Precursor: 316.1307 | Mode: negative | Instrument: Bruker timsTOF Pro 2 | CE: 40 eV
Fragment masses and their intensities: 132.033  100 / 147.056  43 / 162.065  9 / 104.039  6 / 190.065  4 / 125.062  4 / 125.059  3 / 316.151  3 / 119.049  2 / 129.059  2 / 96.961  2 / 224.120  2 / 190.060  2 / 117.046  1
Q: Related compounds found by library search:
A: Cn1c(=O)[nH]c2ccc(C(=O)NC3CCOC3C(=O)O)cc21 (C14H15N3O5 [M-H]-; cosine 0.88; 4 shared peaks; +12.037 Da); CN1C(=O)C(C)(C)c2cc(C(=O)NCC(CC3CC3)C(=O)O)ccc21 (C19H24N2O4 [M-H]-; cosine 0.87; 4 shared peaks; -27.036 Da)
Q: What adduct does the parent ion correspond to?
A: [M-H]-
Q: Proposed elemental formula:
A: C16H19N3O4
Q: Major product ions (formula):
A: 162.065 C8H8N3O-; 147.056 C8H7N2O-; 132.033 C7H4N2O-; 125.062 C7H9O2-; 104.039 C6H4N2-
Q: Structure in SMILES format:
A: Cn1cc(C(=O)NC2CCC(C(=O)O)CC2)c(-c2ccco2)n1
